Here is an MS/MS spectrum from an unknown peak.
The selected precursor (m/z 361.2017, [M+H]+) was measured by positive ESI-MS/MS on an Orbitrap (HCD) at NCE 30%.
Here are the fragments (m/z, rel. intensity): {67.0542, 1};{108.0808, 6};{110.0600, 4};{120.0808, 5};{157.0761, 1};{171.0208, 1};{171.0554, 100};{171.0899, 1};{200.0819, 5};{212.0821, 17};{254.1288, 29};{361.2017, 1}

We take [M+H]+, so the intact neutral weighs 361.2017 - 1.0073 = 360.1944 Da.
Candidates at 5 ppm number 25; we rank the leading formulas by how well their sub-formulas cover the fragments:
C22H24N4O -1.6 ppm, 99%
C19H25FN4O2 -4.8 ppm, 99%
C14H26ClFN8 -2.4 ppm, 96%
C9H23F3N10O2 -3.7 ppm, 81%
C14H28N6O3S +0.2 ppm, 27%
Result: C22H24N4O (-1.6 ppm, RDBE 13). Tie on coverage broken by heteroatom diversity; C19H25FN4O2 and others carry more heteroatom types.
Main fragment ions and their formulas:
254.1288 C15H16N3O+, loss of C7H9N
212.0821 C12H10N3O+, loss of C10H15N
200.0819 C11H10N3O+, loss of C11H15N
171.0554 C10H7N2O+, loss of C12H18N2
108.0808 C7H10N+, loss of C15H15N3O
Bond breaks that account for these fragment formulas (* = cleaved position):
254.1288 *C1CCN(C(=O)c2ccnn2-c2ccccc2)CC1
171.0554 *C(=O)c1ccnn1-c1ccccc1
108.0808 *N(C)c1ccccc1
The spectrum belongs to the C22H24N4O compound C1CC(N(C)c2ccccc2)CCN1C(=O)c1ccnn1-c1ccccc1.
